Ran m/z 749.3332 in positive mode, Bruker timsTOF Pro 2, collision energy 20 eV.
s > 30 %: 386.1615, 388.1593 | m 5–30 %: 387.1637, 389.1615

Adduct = [2M+Na]+
Formula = C19H26ClN3O2
Precursor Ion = C38H52Cl2N6NaO4+
